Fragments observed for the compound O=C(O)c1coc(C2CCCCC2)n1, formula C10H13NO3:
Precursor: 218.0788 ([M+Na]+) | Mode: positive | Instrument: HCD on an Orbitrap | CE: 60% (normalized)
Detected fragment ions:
[81.0331] 100.0
[53.0383] 55.2
[70.0649] 6.6
